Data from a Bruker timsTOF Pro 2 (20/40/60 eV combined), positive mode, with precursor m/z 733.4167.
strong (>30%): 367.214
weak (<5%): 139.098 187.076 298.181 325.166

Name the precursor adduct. [2M+H]+
Monoisotopic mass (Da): 366.2056
State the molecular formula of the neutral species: C21H26N4O2
Ion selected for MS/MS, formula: C42H53N8O4+
Can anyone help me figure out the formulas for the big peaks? 367.214 C21H27N4O2+
functional_groups: amide, benzene ring
2D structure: CC(C)c1ccc2c(c1)C1(CCO2)CC1C(=O)N1CCn2cnnc2C1C
